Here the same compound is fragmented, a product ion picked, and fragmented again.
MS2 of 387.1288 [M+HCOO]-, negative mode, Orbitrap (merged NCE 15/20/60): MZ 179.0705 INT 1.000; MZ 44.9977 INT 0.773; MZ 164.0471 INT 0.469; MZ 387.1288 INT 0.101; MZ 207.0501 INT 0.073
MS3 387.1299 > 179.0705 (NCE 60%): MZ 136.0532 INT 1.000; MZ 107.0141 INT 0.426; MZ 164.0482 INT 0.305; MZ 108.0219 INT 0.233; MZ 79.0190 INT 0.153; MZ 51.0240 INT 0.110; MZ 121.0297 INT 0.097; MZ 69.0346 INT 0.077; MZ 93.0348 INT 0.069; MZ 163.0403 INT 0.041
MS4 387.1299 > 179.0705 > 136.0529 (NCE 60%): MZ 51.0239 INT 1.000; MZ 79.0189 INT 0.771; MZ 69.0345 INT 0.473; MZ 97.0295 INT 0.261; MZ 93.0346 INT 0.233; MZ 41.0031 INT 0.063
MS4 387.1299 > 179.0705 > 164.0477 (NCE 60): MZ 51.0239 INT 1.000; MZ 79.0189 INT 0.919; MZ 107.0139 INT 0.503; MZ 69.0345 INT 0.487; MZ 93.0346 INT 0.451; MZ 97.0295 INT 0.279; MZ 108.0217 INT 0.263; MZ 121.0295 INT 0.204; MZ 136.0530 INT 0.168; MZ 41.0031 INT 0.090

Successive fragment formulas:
C17H23O10- -(C7H12O7)-> C10H11O3- -(C2H3O)-> C8H8O2-
C17H23O10- -(C7H12O7)-> C10H11O3- -(CH3)-> C9H8O3-
Determine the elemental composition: C16H22O8
Chemical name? Praeroside
Molecular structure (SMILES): CCC(=O)c1ccc(OC2OC(CO)C(O)C(O)C2O)c(OC)c1
